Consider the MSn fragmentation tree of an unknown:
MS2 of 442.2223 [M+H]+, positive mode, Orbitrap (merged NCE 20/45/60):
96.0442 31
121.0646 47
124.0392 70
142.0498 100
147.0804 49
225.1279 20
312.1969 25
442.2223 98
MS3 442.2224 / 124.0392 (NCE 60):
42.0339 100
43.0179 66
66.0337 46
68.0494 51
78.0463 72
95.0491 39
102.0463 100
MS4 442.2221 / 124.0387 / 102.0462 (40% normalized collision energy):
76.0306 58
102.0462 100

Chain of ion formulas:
C25H32NO6+, minus C19H26O4 gives C6H6NO2+
Formula: C25H31NO6
Smiles: C12CCC3=CC(=O)C=CC3(C)C1C(O)CC1(C)C2CC2OC(C)=NC21C(=O)COC(C)=O
Name: Deflazacort
